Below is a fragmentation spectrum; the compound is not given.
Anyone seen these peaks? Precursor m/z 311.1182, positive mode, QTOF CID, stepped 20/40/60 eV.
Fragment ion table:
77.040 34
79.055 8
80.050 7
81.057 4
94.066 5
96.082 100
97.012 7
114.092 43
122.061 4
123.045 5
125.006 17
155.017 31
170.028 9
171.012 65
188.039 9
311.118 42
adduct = [M+H]+
formula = C13H18N4O3S
smiles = CCCn1cc(CNS(=O)(=O)c2ccccc2OC)nn1
